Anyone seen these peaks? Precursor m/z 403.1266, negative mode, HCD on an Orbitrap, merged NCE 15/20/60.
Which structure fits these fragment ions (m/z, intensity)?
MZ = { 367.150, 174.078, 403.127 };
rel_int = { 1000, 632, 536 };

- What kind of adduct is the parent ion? [M+Cl]-
- Which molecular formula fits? C16H19F3N6O
- Ion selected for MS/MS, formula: C16H19ClF3N6O-
- Inferred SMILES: Cn1nccc1-c1ccc(N2CCC(C(=O)NCC(F)(F)F)CC2)nn1
